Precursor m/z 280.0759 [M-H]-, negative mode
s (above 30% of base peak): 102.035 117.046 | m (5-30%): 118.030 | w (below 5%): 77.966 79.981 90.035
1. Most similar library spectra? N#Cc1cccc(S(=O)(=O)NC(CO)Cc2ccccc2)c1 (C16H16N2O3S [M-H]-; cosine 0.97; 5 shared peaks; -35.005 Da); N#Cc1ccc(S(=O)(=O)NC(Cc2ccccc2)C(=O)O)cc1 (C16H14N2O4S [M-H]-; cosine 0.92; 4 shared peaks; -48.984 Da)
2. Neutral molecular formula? C12H15N3O3S
3. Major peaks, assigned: 102.035 C7H4N-, 77.966 NO2S-
4. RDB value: 7
5. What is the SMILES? CC(C)C(NS(=O)(=O)c1cccc(C#N)c1)C(N)=O
6. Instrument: Bruker timsTOF Pro 2
7. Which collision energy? 60 eV
8. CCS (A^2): 159.9
